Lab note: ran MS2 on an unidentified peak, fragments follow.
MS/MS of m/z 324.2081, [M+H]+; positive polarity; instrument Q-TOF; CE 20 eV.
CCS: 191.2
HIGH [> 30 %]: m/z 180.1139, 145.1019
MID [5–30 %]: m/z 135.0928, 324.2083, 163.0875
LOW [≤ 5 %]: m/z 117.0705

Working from [M+H]+: M = 324.2081 - 1.0073 = 323.2008 Da.
Mass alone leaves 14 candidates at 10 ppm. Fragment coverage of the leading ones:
C17H26FN3O2 -0.3 ppm, 100%
C20H25N3O +3.3 ppm, 100%
C17H29N3OS -7.1 ppm, 100%
Rather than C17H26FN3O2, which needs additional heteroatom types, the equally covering C20H25N3O is selected (+3.3 ppm, RDBE 10).
Peak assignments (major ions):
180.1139 C9H14N3O+, loss of C11H12
163.0875 C9H11N2O+, loss of C11H15N
145.1019 C11H13+, loss of C9H13N3O
135.0928 C8H11N2+, loss of C12H15NO
Everything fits CC1(C)CC(NC(=O)Cc2n[nH]c3c2CCCC3)c2ccccc21, a C20H25N3O molecule.
